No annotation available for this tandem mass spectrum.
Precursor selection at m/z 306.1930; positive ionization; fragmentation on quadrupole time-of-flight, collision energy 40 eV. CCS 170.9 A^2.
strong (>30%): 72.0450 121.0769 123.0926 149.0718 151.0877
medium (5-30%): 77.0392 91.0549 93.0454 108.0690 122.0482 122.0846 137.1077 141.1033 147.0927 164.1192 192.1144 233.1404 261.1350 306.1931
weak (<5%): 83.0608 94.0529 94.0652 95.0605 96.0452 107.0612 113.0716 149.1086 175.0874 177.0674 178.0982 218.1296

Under [M+H]+, neutral M equals 306.1930 - 1.0073 = 305.1857 Da.
Even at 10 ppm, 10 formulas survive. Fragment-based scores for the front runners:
C15H23N5O2 +1.8 ppm, 100%
C12H24FN5O3 -1.9 ppm, 43%
C10H24ClN9 +4.6 ppm, 60%
C13H22F3N5 +9.8 ppm, 62%
No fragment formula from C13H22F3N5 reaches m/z 151.0877, yet C15H23N5O2 explains it as C8H11N2O+.
Best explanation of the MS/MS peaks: C15H23N5O2 (+1.8 ppm, RDBE 7).
Product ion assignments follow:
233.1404 C12H17N4O+, loss of C3H7NO
151.0877 C8H11N2O+, loss of C7H13N3O
149.0718 C8H9N2O+, loss of C7H15N3O
123.0926 C7H11N2+, loss of C8H13N3O2
122.0846 C7H10N2+, loss of C8H14N3O2
121.0769 C7H9N2+, loss of C8H15N3O2
72.0450 C3H6NO+, loss of C12H18N4O
Product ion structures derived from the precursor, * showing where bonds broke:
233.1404 *N1CCN(C(=O)c2cc(CC)nnc2C)CC1
151.0877 *C(=O)c1cc(CC)nnc1C
149.0718 *C(=O)c1cc(CC)nnc1C
123.0926 *c1cc(CC)nnc1C
Identified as 4-(6-ethyl-3-methylpyridazine-4-carbonyl)-N,N-dimethylpiperazine-1-carboxamide (C15H23N5O2); SMILES: CCc1cc(C(=O)N2CCN(C(=O)N(C)C)CC2)c(C)nn1
